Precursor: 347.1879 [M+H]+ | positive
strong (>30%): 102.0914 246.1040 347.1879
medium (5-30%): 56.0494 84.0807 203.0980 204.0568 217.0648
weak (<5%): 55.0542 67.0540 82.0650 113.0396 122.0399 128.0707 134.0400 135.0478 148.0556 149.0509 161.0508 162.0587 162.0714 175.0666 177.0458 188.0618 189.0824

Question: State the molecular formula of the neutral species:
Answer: C18H23FN4O2
Question: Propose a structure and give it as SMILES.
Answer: CCCc1c(NC(=O)N2CCC(O)CC2)cnn1-c1cccc(F)c1
Question: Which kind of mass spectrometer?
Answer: Orbitrap ID-X, MSn scans merged into one pseudo-MS2
Question: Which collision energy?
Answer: NCE 20/30/40/60 merged
